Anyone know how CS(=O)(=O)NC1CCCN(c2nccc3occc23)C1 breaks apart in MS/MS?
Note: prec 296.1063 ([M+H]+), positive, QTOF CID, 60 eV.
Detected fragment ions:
moderate (5-30%): 90.0344 [C6H4N+], 158.0482 [C9H6N2O+], 171.0563 [C10H7N2O+], 134.0497 [C4H10N2OS+], 172.0638 [C10H8N2O+], 120.0446 [C7H6NO+], 145.0764 [C9H9N2+], 161.0719 [C9H9N2O+], 119.0610 [C7H7N2+], 135.0554 [C7H7N2O+], 92.0500 [C6H6N+], 106.0293 | major (>30%): 118.0293 [C7H4NO+], 173.0717 [C10H9N2O+], 159.0561 [C9H7N2O+], 147.0561 [C8H7N2O+]
